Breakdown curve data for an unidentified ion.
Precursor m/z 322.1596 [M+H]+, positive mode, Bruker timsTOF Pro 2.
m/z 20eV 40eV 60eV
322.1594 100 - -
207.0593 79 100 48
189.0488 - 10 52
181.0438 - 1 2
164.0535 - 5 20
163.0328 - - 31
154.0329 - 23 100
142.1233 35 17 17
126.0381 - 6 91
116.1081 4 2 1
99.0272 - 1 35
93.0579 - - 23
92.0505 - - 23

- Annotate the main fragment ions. 207.0593 C10H11N2OS+, 189.0488 C10H9N2S+, 163.0328 C8H7N2S+, 142.1233 C8H16NO+, 93.0579 C6H7N+, 92.0505 C6H6N+
- What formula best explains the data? C16H23N3O2S
- Give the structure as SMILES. CCC1CN(C(C)c2nc3sc(C)c(C)c3c(=O)[nH]2)CCO1
